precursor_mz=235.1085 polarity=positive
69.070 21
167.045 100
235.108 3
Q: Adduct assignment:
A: [M+H]+
Q: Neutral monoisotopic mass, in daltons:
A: 234.1004
Q: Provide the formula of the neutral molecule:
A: C12H14N2O3
Q: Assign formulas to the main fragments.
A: 167.045 C7H7N2O3+, 69.070 C5H9+
Q: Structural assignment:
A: CC1(NC(=O)c2cccc(C(=O)O)n2)CCC1
Q: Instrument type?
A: Orbitrap ID-X
Q: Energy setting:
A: NCE 15%
